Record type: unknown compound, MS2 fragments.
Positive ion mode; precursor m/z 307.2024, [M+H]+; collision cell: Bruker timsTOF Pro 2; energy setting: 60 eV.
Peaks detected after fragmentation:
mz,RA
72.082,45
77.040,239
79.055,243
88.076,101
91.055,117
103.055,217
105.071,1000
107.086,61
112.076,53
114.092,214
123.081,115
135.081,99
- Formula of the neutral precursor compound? C17H26N2O3
- Report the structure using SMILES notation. Cc1cc(C)cc(OCCC(=O)NCC2CN(C)CCO2)c1
